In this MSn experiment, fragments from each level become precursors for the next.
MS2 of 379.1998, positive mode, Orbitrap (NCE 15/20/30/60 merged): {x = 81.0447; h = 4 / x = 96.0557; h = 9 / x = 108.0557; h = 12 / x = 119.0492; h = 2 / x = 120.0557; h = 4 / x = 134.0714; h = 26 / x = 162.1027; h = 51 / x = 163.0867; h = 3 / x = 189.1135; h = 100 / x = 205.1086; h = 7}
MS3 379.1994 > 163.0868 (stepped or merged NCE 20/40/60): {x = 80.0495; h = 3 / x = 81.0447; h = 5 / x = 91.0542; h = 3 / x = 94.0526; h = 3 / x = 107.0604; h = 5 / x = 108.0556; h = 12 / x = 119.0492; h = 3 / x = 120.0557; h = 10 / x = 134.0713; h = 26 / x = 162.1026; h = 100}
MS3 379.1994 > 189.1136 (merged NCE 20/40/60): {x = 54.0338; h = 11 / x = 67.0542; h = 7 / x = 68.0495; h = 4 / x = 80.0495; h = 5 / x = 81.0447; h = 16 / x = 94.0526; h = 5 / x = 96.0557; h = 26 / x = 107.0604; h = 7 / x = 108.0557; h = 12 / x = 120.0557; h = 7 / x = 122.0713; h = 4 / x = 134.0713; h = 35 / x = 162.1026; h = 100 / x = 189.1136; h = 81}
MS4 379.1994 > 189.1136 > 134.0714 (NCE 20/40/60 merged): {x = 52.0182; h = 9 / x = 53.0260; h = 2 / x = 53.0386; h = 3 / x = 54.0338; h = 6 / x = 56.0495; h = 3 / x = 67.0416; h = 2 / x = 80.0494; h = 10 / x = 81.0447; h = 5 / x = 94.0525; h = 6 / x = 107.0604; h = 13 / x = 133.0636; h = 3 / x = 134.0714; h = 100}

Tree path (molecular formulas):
C19H23N8O+ -(C9H10N4O)-> C10H13N4+ -(C3H5N)-> C7H8N3+
Which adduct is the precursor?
[M+H]+
So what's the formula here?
C19H22N8O
Canonical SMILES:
Cc1ccc(-c2nnn(CC(=O)NC3CCCN(c4cccnn4)C3)n2)cc1
